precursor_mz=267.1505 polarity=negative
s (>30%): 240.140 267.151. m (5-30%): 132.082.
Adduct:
[M-H]-
What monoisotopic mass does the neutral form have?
268.1576
Formulas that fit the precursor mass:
C9H22ClFN6 (-0.3 ppm), C17H20N2O (+0.8 ppm), C7H18F2N8O (+2.3 ppm), C10H17FN8 (+6.5 ppm), C12H26FO3P (-9.6 ppm); 14 CHNOPSFCl formulas within 10 ppm
Assigned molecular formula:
C17H20N2O
Substance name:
N-[4-(1-cyano-1-methylethyl)phenyl]cyclohex-3-ene-1-carboxamide
Give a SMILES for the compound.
CC(C)(C#N)c1ccc(NC(=O)C2CC=CCC2)cc1
Instrument:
Bruker timsTOF Pro 2
Which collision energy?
20/40/60 eV combined
CCS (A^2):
175.1
